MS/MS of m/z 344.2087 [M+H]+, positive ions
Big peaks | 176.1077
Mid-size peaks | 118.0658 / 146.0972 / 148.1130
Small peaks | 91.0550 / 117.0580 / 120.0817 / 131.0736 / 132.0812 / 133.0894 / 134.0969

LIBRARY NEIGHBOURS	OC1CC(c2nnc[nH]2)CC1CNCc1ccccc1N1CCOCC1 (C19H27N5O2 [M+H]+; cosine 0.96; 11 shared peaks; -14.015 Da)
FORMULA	C18H25N5O2
FRAGMENTS	176.1077 C11H14NO+, 148.1130 C10H14N+, 146.0972 C10H12N+, 120.0817 C8H10N+, 118.0658 C8H8N+
RDBE	9
SMILES	c1ccc(N2CCOCC2)c(CNCC2CCC(c3ncn[nH]3)O2)c1
INSTRUMENT	Bruker timsTOF Pro 2
COLLISION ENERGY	40 eV
CCS	177.3
